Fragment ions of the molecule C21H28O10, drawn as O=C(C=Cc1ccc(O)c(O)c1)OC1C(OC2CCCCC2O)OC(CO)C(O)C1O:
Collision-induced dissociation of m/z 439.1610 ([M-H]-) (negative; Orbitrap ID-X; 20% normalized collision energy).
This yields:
strong (>30%): 439.159 [C21H27O10-]
medium (5-30%): 161.024 [C9H5O3-]
weak (<5%): 179.035 [C9H7O4-]
